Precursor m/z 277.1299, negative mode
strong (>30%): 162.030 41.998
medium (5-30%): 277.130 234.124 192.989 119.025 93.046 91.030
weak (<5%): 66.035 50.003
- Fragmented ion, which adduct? [M-H]-
- Molecular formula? C13H18N4O3
- Peak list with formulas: 234.124 C12H16N3O2-; 162.030 C7H4N3O2-; 93.046 C5H5N2-; 91.030 C5H3N2-; 41.998 CNO-
- List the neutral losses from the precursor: CHNO (isocyanic acid) to 234.124
- Characteristic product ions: 41.998 = cyanate
- In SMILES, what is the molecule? CN(CC1CCOC1)C(=O)Nc1cccc(C(N)=O)n1
- MS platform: Orbitrap ID-X, MSn scans merged into one pseudo-MS2
- Energy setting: stepped or merged NCE 20/30/40/60
